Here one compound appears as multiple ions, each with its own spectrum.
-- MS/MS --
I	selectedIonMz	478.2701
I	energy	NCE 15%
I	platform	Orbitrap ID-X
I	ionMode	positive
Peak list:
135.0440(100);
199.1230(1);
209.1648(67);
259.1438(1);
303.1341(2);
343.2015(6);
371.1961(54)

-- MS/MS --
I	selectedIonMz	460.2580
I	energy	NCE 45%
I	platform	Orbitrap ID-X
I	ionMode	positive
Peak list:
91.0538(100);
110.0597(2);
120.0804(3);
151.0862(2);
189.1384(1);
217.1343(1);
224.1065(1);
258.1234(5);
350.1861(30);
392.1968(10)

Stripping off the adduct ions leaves 477.2628 from 478.2701 as [M+H]+, 477.2613 from 460.2580 as [M+H-H2O]+.
1. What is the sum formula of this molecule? C28H35N3O4
2. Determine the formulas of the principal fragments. from the [M+H-H2O]+ precursor, 392.1968 C23H26N3O3+, 350.1861 C21H24N3O2+, 258.1234 C14H16N3O2+, 91.0538 C7H7+
3. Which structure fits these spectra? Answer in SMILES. COc1ccc(C(=O)N(C2CCCC2)C2(C(=O)NCc3ccccc3)CCN(C(C)=O)CC2)cc1
4. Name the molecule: 1-ACETYL-N-BENZYL-4-(N-CYCLOPENTYL4-METHOXYBENZAMIDO)PIPERIDINE-4-CARBOXAMIDE
